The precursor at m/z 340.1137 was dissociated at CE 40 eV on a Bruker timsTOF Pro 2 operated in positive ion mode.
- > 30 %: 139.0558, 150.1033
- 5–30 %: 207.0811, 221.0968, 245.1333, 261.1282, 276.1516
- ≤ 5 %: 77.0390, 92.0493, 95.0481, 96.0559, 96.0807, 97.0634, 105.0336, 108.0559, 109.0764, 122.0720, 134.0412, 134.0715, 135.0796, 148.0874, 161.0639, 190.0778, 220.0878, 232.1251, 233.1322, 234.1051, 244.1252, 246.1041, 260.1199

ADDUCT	[M+H]+
FORMULA	C15H18FN3O3S
NAME	3-[(3-fluoro-4-methoxyphenyl)methanesulfonyl]-5H,6H,7H,8H,9H-[1,2,4]triazolo[4,3-a]azepine
SMILES	COc1ccc(CS(=O)(=O)c2nnc3n2CCCCC3)cc1F
